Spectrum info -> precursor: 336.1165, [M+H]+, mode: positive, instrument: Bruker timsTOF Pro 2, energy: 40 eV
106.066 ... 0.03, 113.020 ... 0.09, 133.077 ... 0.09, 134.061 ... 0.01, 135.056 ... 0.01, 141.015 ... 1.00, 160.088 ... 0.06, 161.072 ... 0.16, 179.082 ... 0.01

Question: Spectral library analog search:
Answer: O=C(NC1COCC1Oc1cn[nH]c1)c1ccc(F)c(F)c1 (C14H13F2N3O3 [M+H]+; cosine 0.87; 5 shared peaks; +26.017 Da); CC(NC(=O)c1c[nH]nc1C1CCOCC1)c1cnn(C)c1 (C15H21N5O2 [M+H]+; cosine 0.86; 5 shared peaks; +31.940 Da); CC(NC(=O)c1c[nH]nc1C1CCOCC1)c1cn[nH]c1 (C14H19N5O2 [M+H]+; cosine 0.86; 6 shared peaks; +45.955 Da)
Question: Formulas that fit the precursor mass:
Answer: C16H15F2N3O3 (+3.2 ppm), C12H14FN9S (+4.6 ppm), C24H14FN (-5.4 ppm), C11H24ClFNO5P (+8.2 ppm); 67 CHNOPSFCl formulas within 10 ppm
Question: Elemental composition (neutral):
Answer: C16H15F2N3O3
Question: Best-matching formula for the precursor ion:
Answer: C16H16F2N3O3+
Question: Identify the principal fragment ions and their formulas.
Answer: 141.015 C7H3F2O+; 113.020 C6H3F2+
Question: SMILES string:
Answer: O=C(O)c1cn[nH]c1C1CCCCN1C(=O)c1cccc(F)c1F
Question: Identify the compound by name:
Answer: 5-[1-(2,3-difluorobenzoyl)piperidin-2-yl]-1H-pyrazole-4-carboxylic acid
